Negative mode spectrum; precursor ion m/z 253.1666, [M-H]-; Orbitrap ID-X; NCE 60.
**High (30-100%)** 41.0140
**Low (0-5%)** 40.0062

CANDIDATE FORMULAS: C12H22N4O2 (-1.6 ppm), C7H23ClN8 (+1.8 ppm)
FORMULA: C12H22N4O2
SMILES: CCCCC(CC)CNC(=O)c1nn(C)c(=O)[nH]1
